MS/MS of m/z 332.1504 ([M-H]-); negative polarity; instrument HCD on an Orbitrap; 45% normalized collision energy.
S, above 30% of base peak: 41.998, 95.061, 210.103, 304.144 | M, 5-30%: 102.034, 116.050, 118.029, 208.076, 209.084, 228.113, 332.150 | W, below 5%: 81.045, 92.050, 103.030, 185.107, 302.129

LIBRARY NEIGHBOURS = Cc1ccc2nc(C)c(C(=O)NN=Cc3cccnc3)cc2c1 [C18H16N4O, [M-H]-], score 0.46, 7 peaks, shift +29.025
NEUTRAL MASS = 333.1590
FORMULA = C19H19N5O
FRAGMENTS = 210.103 C13H12N3-; 95.061 C5H7N2-; 41.998 CNO-
GROUPS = amide; benzene ring; pyridine; pyrazole
SMILES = Cc1cc(C)n(Cc2cccc(C(=O)NN=Cc3cccnc3)c2)n1
NAME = 3-[(3,5-dimethyl-1H-pyrazol-1-yl)methyl]-N'-(3-pyridinylmethylene)benzohydrazide
